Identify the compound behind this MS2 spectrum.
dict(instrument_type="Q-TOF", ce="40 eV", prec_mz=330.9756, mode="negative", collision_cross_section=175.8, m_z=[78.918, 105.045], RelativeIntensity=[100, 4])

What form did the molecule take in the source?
[M-H]-
Calculate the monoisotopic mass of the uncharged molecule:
331.9830
Write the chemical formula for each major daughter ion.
105.045 C6H5N2-, 78.918 Br-
Note: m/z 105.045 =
C6H5N2-
Substructure-indicative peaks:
78.918 = bromide
Neutral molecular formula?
C11H13BrN2O3S
Unsaturation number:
6
Which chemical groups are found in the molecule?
amide, sulfone, pyridine, aryl bromide
Report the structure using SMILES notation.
Cc1cnc(NC(=O)C2CCS(=O)(=O)C2)c(Br)c1
